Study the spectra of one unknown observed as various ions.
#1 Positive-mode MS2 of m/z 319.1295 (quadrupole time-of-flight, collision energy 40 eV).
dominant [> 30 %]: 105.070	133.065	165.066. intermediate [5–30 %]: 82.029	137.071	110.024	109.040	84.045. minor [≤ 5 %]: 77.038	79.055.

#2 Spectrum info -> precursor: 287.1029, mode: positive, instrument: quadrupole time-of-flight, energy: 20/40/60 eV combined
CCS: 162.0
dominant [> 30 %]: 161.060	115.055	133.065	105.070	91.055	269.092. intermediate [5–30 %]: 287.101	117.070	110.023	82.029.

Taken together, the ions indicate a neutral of 318.1222 from 319.1295 as [M+H]+; 318.1218 from 287.1029 as [M+H-CH3OH]+.
Provide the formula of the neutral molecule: C16H18N2O5
Peak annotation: from the [M+H-CH3OH]+ precursor, 161.060 C10H9O2+, 133.065 C9H9O+, 115.055 C9H7+, 105.070 C8H9+, 91.055 C7H7+
Any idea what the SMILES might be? c1ccc(OCC(C)(NC(=O)c2cc(C)no2)C(=O)OC)cc1
